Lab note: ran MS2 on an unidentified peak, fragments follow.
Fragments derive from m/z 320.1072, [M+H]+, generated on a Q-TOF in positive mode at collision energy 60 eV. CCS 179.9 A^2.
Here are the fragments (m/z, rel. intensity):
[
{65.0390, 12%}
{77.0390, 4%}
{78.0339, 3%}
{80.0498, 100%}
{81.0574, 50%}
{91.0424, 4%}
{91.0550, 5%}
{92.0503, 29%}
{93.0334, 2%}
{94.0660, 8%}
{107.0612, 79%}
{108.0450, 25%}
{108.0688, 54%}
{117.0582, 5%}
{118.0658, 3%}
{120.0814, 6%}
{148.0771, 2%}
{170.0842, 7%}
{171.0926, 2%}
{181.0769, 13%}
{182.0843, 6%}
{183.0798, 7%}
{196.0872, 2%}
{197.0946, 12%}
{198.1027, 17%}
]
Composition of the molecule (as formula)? C15H17N3O3S
Compound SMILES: c1cc(S(=O)(=O)Nc2ccc(C)cn2)ccc1NC(=O)CC
